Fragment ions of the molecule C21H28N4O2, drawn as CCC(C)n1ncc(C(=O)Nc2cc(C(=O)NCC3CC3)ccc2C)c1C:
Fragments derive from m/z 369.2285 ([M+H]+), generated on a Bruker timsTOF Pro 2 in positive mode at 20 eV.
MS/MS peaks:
ions = [
    (242.0927, 6),
    (298.1555, 100),
    (313.1660, 3),
    (315.1814, 8),
    (369.2289, 51)
]
